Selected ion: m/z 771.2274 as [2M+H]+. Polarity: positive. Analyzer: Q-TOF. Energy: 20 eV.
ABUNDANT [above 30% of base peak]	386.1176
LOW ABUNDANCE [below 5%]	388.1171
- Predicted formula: C19H19N3O4S
